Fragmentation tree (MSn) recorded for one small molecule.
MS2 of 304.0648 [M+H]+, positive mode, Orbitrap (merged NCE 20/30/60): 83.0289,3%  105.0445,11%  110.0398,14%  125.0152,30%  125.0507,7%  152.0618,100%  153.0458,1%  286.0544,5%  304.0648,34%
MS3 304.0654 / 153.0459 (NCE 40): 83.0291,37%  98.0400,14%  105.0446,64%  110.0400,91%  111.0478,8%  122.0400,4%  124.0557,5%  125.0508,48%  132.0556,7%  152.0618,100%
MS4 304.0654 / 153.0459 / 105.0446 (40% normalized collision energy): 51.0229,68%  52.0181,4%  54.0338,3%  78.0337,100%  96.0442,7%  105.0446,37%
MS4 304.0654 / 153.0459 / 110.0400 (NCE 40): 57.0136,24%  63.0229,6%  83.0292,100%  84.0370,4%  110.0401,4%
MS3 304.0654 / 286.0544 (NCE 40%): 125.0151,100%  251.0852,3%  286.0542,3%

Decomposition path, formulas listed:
C15H12ClFN3O+, minus H2O gives C15H10ClFN3+
Identify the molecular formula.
C15H11ClFN3O
Tentative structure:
O=C(Cc1cccc(Cl)c1)Nc1n[nH]c2cccc(F)c12
Molecule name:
EDJ-MED-c8e7a002-13
